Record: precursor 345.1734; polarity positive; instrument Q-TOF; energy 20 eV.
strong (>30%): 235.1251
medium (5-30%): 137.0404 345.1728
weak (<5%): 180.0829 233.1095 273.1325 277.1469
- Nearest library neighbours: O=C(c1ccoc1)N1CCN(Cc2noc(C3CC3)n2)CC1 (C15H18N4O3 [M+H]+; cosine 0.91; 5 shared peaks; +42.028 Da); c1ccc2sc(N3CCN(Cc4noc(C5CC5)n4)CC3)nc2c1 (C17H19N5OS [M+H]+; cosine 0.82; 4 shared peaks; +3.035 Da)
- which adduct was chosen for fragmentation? [M+H]+
- Formulas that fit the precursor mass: C11H21FN10S (+1.7 ppm), C18H21FN4O2 (+3.7 ppm), C13H27F2N2O4P (-4.4 ppm), C21H28S2 (+8.4 ppm); 51 CHNOPSFCl formulas within 10 ppm
- From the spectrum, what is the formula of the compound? C18H21FN4O2
- Interpreted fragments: 277.1469 C14H18FN4O+; 235.1251 C13H16FN2O+; 137.0404 C8H6FO+
- Translate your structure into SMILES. Cc1ccc(F)cc1C(=O)N1CCN(Cc2noc(C3CC3)n2)CC1
